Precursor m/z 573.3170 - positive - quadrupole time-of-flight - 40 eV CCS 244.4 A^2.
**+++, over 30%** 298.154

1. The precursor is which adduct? [2M+Na]+
2. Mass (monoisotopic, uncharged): 275.1634
3. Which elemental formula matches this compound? C15H21N3O2
